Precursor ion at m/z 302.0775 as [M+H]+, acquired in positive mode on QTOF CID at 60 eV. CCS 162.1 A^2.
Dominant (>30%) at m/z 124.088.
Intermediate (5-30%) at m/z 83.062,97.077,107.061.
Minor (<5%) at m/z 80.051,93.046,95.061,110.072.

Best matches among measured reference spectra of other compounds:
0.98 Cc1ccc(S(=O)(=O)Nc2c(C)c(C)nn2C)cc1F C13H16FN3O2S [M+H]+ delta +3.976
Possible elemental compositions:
C12H13F2N3O2S (+1.9 ppm), C8H17Cl2N5O3 (-2.1 ppm), C12H8FN7O2 (-7.1 ppm), C14H11F4NO2 (-7.9 ppm); 45 CHNOPSFCl formulas within 10 ppm
Which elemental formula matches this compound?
C12H13F2N3O2S
Parent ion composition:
C12H14F2N3O2S+
Resolved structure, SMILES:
Cc1nn(C)c(NS(=O)(=O)c2cc(F)cc(F)c2)c1C
